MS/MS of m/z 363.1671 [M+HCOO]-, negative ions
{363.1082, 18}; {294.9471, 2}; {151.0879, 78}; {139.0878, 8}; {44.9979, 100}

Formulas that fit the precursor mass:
C14H24F2N4S (-0.2 ppm), C16H22N4O3 (-0.9 ppm), C8H24ClFN8O2 (-1.8 ppm); 15 CHNOPSFCl formulas within 5 ppm
What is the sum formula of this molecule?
C16H22N4O3
Major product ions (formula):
151.0879 C8H11N2O-, 139.0878 C7H11N2O-
Instrument:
Orbitrap ID-X
Which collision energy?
NCE 20
